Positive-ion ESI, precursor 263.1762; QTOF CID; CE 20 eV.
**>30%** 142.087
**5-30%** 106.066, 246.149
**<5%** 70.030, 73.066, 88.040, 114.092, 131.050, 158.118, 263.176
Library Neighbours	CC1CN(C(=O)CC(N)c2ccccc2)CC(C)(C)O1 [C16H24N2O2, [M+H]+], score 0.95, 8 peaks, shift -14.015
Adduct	[M+H]+
Candidate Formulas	C8H22N8S (+0.4 ppm), C15H22N2O2 (+3.0 ppm), C14H27ClO2 (-3.9 ppm), C8H19FN8O (+8.9 ppm); 8 CHNOPSFCl formulas within 10 ppm
Formula	C15H22N2O2
Fragments	246.149 C15H20NO2+; 158.118 C8H16NO2+; 142.087 C7H12NO2+; 106.066 C7H8N+
Smiles	CC1(C)CN(C(=O)CC(N)c2ccccc2)CCO1
